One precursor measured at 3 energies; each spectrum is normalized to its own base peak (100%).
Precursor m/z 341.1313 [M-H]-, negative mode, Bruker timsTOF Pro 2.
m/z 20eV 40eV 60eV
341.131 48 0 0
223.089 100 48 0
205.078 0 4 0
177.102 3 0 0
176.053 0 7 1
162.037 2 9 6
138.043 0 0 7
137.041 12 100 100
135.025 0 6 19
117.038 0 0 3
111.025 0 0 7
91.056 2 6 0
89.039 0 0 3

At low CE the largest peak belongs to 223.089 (C11H12FN2O2-); by high CE, 137.041 (C8H6FO-) is largest.
Product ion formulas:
223.089 C11H12FN2O2-; 137.041 C8H6FO-; 135.025 C8H4FO-
Write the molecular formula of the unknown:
C19H19FN2O3
Write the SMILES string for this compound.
O=C(Cc1ccccc1)NCCNC(=O)C1Cc2cc(F)ccc2O1
